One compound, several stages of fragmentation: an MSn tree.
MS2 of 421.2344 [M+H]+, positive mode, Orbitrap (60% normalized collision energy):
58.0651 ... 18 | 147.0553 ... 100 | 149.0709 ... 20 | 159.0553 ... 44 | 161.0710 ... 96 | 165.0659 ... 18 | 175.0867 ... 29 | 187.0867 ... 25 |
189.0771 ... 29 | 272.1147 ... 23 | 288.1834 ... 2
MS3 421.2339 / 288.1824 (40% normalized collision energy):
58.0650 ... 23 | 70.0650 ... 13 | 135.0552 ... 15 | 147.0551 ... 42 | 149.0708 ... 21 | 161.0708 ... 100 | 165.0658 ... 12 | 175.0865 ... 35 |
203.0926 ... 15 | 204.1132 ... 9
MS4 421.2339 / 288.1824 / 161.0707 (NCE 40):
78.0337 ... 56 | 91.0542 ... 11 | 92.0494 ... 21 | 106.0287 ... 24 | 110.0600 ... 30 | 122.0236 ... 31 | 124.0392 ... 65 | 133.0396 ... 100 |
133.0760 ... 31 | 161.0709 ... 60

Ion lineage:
C23H29N6O2+, minus C8H7NO gives C15H22N5O+, minus C6H13N3 gives C9H9N2O+
1. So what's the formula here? C23H28N6O2
2. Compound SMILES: CC(C)c1noc(-c2cccnc2N2CCCN(C(=O)NCc3ccccc3)CC2)n1
3. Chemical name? N-BENZYL-4-{3-[3-(PROPAN-2-YL)-1,2,4-OXADIAZOL-5-YL]PYRIDIN-2-YL}-1,4-DIAZEPANE-1-CARBOXAMIDE
